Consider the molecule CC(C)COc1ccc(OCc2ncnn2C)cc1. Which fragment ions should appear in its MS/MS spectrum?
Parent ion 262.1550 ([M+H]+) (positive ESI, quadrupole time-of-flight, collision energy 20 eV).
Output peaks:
{96.056, 0.14} (C4H6N3+);{97.064, 0.48} (C6H9O+);{110.037, 0.12} (C4H4N3O+);{166.099, 0.08};{188.082, 0.03} (C10H10N3O+);{205.085, 0.03} (C10H11N3O2+);{206.093, 0.30} (C10H12N3O2+);{262.156, 1.00} (C14H20N3O2+)
Collision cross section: 171.5
